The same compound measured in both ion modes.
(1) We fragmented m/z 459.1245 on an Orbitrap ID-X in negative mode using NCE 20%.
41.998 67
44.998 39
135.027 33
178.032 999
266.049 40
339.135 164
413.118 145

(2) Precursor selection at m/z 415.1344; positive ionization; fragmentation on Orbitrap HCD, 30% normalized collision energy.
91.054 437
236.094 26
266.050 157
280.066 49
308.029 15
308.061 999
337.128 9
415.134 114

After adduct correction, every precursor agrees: 414.1263 from 459.1245 as [M+HCOO]-; 414.1271 from 415.1344 as [M+H]+.
Question: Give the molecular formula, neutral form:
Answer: C22H18N6OS
Question: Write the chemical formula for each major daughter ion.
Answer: from the [M+H]+ precursor, 308.061 C15H10N5OS+, 280.066 C14H10N5S+, 266.050 C13H8N5S+, 91.054 C7H7+
Question: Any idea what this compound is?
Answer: N-BENZYL-2-[(9-PHENYLPYRAZOLO[1,5-A][1,2,4]TRIAZOLO[3,4-C]PYRAZIN-3-YL)SULFANYL]ACETAMIDE
Question: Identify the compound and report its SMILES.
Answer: O=C(CSc1nnc2c3cc(-c4ccccc4)nn3ccn12)NCc1ccccc1
